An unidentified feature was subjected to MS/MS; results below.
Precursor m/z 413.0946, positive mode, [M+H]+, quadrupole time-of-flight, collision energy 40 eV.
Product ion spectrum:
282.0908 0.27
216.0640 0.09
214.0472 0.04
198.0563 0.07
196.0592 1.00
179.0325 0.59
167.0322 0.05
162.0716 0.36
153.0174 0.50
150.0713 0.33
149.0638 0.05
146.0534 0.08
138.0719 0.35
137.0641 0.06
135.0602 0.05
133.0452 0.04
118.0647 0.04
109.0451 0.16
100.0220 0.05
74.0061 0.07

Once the [M+H]+ adduct is accounted for, M = 413.0946 - 1.0073 = 412.0873 Da.
253 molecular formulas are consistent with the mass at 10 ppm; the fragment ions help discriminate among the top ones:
C12H16F4N8S2 -0.5 ppm, 100%
C11H19Cl2FN10S -0.7 ppm, 100%
C19H16F4N2O2S +1.1 ppm, 100%
Candidates C19H16F4N2O2S and C12H16F4N8S2 explain the spectrum equally; C19H16F4N2O2S is correct (+1.1 ppm, RDBE 11).
Consistent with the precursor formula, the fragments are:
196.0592 C10H11FNS+, loss of C9H6F3NO2
179.0325 C10H8FS+, loss of C9H9F3N2O2
167.0322 C9H8FS+, loss of C10H9F3N2O2
162.0716 C10H9FN+, loss of C9H8F3NO2S
153.0174 C8H6FS+, loss of C11H11F3N2O2
150.0713 C9H9FN+, loss of C10H8F3NO2S
135.0602 C9H8F+, loss of C10H9F3N2O2S
109.0451 C7H6F+, loss of C12H11F3N2O2S; fluorobenzyl
74.0061 C2H4NS+, loss of C17H13F4NO2
Give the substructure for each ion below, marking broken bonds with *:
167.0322 *CSC(*)Cc1ccccc1F
153.0174 *SC(*)Cc1ccccc1F
109.0451 *Cc1ccccc1F
Formula C19H16F4N2O2S - structure O=C(Nc1cccc(C(F)(F)F)c1)C1CSC(Cc2ccccc2F)C(=O)N1.
